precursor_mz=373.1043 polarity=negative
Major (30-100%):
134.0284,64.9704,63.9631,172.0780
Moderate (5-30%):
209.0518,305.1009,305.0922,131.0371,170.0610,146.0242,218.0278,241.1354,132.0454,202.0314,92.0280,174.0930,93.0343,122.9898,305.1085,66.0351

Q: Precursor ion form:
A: [M-H]-
Q: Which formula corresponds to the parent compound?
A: C16H20F2N2O4S
Q: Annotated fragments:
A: 218.0278 C11H8NO2S-, 170.0610 C11H8NO-, 134.0284 C4H8NO2S-, 64.9704 HO2S-, 63.9631 O2S-
Q: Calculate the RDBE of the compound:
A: 7
Q: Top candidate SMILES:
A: O=C(c1cccc(S(=O)(=O)NCC2CC2)c1)N1CCC(OC(F)F)C1
Q: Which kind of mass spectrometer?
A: Bruker timsTOF Pro 2
Q: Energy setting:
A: 60 eV
Q: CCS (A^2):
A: 187.8
